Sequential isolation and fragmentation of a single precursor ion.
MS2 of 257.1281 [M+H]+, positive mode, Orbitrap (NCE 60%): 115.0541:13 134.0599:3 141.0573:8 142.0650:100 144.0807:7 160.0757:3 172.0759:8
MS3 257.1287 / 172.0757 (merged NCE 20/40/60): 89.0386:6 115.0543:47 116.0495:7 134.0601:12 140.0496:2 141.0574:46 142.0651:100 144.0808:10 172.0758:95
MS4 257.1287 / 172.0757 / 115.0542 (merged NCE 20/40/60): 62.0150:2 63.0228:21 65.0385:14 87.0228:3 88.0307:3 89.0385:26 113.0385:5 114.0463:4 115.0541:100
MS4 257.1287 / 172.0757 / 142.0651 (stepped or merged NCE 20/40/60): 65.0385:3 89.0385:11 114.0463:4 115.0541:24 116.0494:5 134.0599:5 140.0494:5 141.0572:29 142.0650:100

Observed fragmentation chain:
C15H17N2O2+, minus C4H7NO gives C11H10NO+, minus C2H3NO gives C9H7+
C15H17N2O2+, minus C4H7NO gives C11H10NO+, minus CH2O gives C10H8N+
formula: C15H16N2O2
smiles: c1cc(OC)c(CNC(=O)C2CC2)c2ncccc12
